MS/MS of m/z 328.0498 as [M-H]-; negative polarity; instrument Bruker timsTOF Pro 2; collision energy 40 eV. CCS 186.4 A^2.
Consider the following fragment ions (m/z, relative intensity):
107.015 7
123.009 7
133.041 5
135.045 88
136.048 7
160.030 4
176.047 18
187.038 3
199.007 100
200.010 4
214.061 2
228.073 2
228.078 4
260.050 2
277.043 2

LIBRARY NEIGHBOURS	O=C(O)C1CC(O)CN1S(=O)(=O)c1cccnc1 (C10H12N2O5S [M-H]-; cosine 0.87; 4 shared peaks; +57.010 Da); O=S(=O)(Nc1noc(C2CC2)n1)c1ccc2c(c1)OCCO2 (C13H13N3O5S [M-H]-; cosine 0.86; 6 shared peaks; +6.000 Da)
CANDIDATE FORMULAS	C8H14Cl2FN7O2 (+0.2 ppm), C13H15NO7S (+0.5 ppm), C11H15ClF3N3OS (-1.7 ppm), C10H13F2NO9 (+3.8 ppm), C13H19Cl2F2NS (-3.8 ppm); 82 CHNOPSFCl formulas within 10 ppm
FORMULA	C13H15NO7S
SMILES	O=C(O)C1CC(O)CN1S(=O)(=O)c1ccc2c(c1)OCCO2
